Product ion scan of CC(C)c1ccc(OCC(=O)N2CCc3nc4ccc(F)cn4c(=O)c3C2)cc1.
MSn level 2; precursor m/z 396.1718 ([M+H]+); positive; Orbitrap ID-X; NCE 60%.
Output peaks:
#m/e,rel_int,assignment
220.0879,0.04,C11H11FN3O+
218.0722,1.00,C11H9FN3O+
203.0613,0.51,C11H8FN2O+
202.0535,0.14,C11H7FN2O+
191.0612,0.82,C10H8FN2O+
190.0772,0.23,C10H9FN3+
175.0664,0.92,C10H8FN2+
174.0585,0.11,C10H7FN2+
163.0664,0.12,C9H8FN2+
155.0601,0.07,C10H7N2+
149.0507,0.71,C8H6FN2+
137.0507,0.10,C7H6FN2+
114.0347,0.08,
107.0489,0.04,C7H7O+
55.0177,0.06,C3H3O+
